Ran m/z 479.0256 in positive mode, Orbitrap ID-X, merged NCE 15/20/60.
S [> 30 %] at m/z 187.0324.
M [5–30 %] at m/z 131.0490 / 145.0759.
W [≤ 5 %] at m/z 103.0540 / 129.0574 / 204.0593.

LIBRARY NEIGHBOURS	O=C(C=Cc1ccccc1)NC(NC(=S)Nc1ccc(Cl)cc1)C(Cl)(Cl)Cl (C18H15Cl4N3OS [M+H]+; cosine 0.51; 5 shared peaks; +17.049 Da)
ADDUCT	[M+H]+
NEUTRAL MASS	478.0189
FORMULA	C21H17Cl3N4OS
FRAGMENTS	187.0324 C10H7N2S+; 145.0759 C9H9N2+; 131.0490 C9H7O+
CLASS	Cinnamic acid amides
SMILES	O=C(C=Cc1ccccc1)NC(NC(=S)Nc1cccc2cccnc12)C(Cl)(Cl)Cl
NAME	salubrinal
